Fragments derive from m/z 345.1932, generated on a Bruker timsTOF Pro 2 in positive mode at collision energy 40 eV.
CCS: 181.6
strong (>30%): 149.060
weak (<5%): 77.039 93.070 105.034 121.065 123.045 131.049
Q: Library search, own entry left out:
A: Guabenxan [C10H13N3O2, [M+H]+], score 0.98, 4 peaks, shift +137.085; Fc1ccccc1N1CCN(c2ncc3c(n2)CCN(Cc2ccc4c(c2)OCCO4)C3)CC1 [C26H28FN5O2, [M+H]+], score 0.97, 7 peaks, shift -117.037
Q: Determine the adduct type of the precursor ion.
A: [M+H]+
Q: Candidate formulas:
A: C18H24N4O3 (+3.1 ppm), C13H30FN2O5P (-5.0 ppm), C12H29ClN4O5 (+9.5 ppm); 41 CHNOPSFCl formulas within 10 ppm
Q: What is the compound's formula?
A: C18H24N4O3
Q: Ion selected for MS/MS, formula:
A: C18H25N4O3+
Q: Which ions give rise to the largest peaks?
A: 149.060 C9H9O2+, 123.045 C7H7O2+, 121.065 C8H9O+
Q: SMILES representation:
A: Cn1cnnc1CC1(O)CCCN(Cc2ccc3c(c2)OCCO3)C1
Q: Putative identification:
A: 1-[(2,3-dihydro-1,4-benzodioxin-6-yl)methyl]-3-[(4-methyl-4H-1,2,4-triazol-3-yl)methyl]piperidin-3-ol
